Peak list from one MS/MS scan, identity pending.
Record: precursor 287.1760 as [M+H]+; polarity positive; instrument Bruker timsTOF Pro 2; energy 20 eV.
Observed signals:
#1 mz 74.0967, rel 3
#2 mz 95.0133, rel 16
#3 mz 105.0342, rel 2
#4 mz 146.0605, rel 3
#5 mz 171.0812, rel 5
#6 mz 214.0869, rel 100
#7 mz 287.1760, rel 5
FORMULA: C17H22N2O2
GROUPS: amide; tertiary amine; benzene ring; furan
SMILES: CCN(CC)C(CNC(=O)c1ccco1)c1ccccc1
